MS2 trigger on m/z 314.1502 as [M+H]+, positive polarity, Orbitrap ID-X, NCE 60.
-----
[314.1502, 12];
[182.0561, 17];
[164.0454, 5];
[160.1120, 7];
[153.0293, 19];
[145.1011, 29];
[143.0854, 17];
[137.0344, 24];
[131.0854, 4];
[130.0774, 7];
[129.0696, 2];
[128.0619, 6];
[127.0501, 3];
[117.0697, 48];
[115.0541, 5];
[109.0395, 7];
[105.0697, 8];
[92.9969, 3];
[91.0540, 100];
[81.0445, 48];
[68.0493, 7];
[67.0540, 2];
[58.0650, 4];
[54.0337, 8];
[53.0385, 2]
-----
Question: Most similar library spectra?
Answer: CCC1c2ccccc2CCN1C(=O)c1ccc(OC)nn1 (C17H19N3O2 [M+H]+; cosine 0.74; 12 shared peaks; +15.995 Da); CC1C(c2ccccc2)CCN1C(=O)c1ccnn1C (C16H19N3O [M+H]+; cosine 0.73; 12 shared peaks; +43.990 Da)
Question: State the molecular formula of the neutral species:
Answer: C17H19N3O3
Question: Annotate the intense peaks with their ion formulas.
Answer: 117.0697 C9H9+; 91.0540 C7H7+; 81.0445 C4H5N2+
Question: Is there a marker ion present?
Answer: 91.0540 = benzyl/tropylium
Question: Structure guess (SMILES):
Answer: C(c1ccccc1)C1CCN(C(=O)c2cc(C(=O)O)nn2C)C1
